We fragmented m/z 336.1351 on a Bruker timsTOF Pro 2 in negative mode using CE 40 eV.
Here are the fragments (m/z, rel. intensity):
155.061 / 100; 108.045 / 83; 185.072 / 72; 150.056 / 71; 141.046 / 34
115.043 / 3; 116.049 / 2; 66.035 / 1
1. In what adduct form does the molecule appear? [M-H]-
2. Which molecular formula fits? C19H19N3O3
3. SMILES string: CC(=O)Nc1cccc(OCCNC(=O)c2ccc3cc[nH]c3c2)c1
